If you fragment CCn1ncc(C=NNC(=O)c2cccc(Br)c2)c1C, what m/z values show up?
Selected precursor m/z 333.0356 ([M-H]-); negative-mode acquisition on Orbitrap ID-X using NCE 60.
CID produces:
• 106.0403 ... 9
• 90.0090 ... 2
• 78.9182 ... 100
• 65.0139 ... 4
• 41.9980 ... 17 CNO-
